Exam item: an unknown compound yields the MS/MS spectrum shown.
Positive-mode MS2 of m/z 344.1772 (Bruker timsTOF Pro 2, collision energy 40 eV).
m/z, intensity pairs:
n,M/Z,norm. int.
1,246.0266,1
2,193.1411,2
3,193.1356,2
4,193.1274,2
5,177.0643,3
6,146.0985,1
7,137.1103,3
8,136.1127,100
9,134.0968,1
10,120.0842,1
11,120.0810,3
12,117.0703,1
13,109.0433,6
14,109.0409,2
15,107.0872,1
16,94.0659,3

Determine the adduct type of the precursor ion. [M+H]+
What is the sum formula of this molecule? C19H22FN3O2
SMILES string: CC(C)c1ccccc1NC(=O)CNC(=O)NCc1ccc(F)cc1
